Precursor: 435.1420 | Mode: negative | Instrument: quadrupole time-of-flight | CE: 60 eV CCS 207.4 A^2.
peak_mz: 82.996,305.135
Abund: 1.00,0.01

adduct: [M+HCOO]-
neutral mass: 390.1436
formula: C20H26N2O2S2
smiles: O=C(NCC1(C)CC(NC(=O)c2cccs2)CC(C)(C)C1)c1cccs1
